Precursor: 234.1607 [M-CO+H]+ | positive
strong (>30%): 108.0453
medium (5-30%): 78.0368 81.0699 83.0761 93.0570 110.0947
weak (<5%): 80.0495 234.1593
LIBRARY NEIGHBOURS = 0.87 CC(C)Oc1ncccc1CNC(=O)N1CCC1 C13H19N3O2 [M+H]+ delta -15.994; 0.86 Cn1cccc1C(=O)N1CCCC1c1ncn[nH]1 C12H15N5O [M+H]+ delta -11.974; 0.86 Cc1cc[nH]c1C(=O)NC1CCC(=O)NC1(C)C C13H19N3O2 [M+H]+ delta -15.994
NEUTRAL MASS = 261.1477
FORMULA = C14H19N3O2
FRAGMENTS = 110.0947 C7H12N+; 108.0453 C6H6NO+; 93.0570 C6H7N+; 81.0699 C6H9+
RDBE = 7
GROUPS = amide, lactam, piperazine
SMILES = Cn1cccc1C(=O)N1CC(=O)NC2CCCCC21
INSTRUMENT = Bruker timsTOF Pro 2
COLLISION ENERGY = 40 eV
CCS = 153.0
